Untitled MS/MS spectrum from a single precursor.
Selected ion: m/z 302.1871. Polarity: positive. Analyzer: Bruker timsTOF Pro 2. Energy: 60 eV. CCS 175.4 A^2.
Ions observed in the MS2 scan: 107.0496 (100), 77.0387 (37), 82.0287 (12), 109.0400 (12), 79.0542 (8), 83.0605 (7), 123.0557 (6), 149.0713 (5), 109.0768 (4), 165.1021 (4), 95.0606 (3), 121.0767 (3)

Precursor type [M+H]+; M(neutral) = 302.1871 - 1.0073 = 301.1798 Da.
Formula: C17H23N3O2, +2.6 ppm, RDBE 8 (one of 15 candidates at 10 ppm).
Interpreting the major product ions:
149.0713 C8H9N2O+, loss of C9H15NO
123.0557 C6H7N2O+, loss of C11H17NO
109.0400 C5H5N2O+, loss of C12H19NO
107.0496 C7H7O+, loss of C10H17N3O; hydroxybenzyl
83.0605 C4H7N2+, loss of C13H17NO2
79.0542 C6H7+, loss of C11H17N3O2
77.0387 C6H5+, loss of C11H19N3O2; phenyl
Portions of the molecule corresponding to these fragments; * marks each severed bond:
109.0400 *C(=O)c1cn(C)nc1*
107.0496 *Cc1ccc(O)cc1
83.0605 *c1cn(C)nc1*
79.0542 *c1ccc(*)cc1
The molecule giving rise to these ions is CN(Cc1ccc(O)cc1)C(=O)c1cn(C)nc1C(C)(C)C (C17H23N3O2).
